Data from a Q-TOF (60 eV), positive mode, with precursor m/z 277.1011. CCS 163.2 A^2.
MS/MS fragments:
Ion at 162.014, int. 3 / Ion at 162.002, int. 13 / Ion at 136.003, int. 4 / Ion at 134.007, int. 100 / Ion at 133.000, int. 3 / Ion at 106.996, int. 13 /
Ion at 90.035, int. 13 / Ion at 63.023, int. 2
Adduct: [M+H]+
Neutral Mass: 276.0932
Precursor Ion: C14H17N2O2S+
Formula: C14H16N2O2S
Groups: amide; methoxy; benzene ring; piperidine; thiazole
Smiles: COC1CCN(C(=O)c2ccc3ncsc3c2)CC1
